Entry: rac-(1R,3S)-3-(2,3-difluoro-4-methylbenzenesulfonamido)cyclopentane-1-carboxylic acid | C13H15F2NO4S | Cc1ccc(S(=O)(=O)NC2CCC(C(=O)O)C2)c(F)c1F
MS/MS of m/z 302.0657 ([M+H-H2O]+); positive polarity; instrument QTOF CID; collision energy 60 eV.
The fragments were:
# ProductMz	RelativeIntensity
80.051	0.14
83.031	0.49
95.030	0.38
101.019	0.44
101.025	0.16
107.030	0.31
109.045	1.00
109.054	0.28
115.037	0.10
127.037	0.83
127.042	0.12
186.059	0.13
